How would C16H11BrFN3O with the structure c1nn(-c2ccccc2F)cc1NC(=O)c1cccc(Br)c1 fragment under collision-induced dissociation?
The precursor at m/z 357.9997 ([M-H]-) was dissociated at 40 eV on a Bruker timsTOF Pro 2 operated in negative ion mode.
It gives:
[78.9178, 1.00] [Br-]  [120.0244, 0.05]  [148.0427, 0.02]  [159.0344, 0.02] [C9H4FN2-]  [175.0308, 0.54]
